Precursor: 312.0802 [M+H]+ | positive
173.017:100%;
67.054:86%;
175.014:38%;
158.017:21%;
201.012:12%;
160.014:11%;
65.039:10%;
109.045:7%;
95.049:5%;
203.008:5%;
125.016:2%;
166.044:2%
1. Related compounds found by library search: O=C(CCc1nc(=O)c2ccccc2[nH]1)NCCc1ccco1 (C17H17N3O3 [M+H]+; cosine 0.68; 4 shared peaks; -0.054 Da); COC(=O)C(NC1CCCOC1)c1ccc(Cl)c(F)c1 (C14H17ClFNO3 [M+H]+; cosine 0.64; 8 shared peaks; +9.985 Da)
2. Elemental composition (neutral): C15H15ClFNO3
3. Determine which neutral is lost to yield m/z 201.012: C6H9NO
4. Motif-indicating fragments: 109.045 = fluorobenzyl
5. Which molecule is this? methyl 2-(4-chloro-3-fluorophenyl)-2-[(cyclopent-3-en-1-yl)formamido]acetate
6. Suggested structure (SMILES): C1(C(=O)NC(C(=O)OC)c2ccc(Cl)c(F)c2)CC=CC1
7. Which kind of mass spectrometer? Bruker timsTOF Pro 2
8. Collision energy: 40 eV
9. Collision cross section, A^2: 170.2
